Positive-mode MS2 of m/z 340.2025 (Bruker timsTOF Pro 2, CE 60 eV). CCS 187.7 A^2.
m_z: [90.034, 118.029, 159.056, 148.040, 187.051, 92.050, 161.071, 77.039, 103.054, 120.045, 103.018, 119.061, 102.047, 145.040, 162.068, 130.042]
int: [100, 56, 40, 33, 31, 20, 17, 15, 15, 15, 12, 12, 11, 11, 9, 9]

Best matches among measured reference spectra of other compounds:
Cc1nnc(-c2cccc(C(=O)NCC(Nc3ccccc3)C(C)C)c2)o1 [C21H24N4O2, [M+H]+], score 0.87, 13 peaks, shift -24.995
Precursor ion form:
[M+H]+
Formula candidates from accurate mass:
C20H25N3O2 (+1.6 ppm), C14H30ClN3O4 (+8.1 ppm), C18H24F3N3 (+8.8 ppm); 29 CHNOPSFCl formulas within 10 ppm
Suggest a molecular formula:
C20H25N3O2
Index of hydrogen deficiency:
10
Top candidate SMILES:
Cc1nnc(-c2cccc(C(=O)N(CC3CC3)C3CCCCC3)c2)o1
